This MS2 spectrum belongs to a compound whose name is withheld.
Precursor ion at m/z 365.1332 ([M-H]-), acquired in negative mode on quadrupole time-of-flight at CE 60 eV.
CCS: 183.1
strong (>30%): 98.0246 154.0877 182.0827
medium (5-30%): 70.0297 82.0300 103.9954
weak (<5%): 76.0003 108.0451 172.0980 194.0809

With [M-H]- as the ion type, we get M = 365.1332 + 1.0073 = 366.1405.
Formula: C15H21F3N2O5, +0.6 ppm, RDBE 5 (one of 96 candidates at 10 ppm).
MS2 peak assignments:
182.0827 C9H12NO3-, loss of C6H8F3NO2
154.0877 C8H12NO2-, loss of C7H8F3NO3
98.0246 C4H4NO2-, loss of C11H16F3NO3
82.0300 C4H4NO-, loss of C11H16F3NO4
70.0297 C3H4NO-, loss of C12H16F3NO4
Matched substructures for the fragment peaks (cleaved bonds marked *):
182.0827 *C(=O)CCN(CC1CCCO1)C(*)=O
98.0246 *CN(*)CCC(=O)O
82.0300 *C1CC(=O)N(*)C1
Confirmed: O=C(O)CCN(CC1CCCO1)C(=O)C1CC(=O)N(CC(F)(F)F)C1 (C15H21F3N2O5).
